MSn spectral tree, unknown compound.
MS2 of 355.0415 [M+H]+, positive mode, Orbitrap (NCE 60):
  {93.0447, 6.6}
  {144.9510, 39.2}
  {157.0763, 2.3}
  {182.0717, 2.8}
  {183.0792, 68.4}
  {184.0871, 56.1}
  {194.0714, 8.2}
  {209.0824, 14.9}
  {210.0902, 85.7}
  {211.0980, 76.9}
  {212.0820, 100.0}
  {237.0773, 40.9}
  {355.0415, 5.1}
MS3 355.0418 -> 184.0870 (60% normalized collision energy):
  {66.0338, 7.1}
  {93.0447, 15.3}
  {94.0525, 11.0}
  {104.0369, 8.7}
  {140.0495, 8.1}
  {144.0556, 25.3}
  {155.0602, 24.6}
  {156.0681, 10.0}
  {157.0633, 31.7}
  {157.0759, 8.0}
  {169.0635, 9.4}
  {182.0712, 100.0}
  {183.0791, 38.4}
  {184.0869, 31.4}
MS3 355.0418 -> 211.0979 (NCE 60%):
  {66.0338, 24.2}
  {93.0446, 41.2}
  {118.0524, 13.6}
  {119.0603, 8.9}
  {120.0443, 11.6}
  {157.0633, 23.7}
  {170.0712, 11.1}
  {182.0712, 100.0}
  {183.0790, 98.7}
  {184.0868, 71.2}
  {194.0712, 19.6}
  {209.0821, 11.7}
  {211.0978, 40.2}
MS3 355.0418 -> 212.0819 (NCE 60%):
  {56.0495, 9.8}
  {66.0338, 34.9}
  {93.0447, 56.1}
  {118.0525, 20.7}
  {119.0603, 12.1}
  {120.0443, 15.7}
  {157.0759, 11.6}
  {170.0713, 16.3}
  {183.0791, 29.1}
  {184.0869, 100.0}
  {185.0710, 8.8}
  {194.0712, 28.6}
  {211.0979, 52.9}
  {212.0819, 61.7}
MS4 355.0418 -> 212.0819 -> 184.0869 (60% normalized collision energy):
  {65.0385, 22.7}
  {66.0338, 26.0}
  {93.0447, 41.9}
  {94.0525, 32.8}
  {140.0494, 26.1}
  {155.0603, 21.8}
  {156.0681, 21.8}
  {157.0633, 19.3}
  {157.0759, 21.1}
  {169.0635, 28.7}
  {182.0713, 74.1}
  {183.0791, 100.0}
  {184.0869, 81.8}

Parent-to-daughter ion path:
C17H12ClN4OS+ -(C5HClOS)-> C12H11N4+
Which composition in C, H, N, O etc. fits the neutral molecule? C17H11ClN4OS
Elucidated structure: C(=O)(Nc1ccc(-c2nc3ccncc3[nH]2)cc1)c1csc(Cl)c1
